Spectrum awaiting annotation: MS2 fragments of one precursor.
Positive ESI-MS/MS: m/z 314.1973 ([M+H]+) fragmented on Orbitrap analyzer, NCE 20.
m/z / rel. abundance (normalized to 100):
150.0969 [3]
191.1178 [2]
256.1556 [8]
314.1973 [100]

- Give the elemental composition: C17H23N5O
- Structure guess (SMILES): N(Cc1ccnc(N2CCOC(C)C2)c1)c1ncc(C)c(C)n1
